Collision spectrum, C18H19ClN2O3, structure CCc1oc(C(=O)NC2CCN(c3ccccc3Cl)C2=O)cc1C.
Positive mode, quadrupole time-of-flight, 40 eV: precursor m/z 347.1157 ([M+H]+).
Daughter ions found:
{81.0708, 29}[C6H9+] {131.0738, 26}[C9H9N+] {136.0764, 33}[C8H10NO+] {137.0604, 999}[C8H9O2+] {138.0112, 60}[C7H5ClN+] {140.0272, 77}[C7H7ClN+] {166.0425, 55}[C9H9ClN+] {194.0376, 191}[C10H9ClNO+]
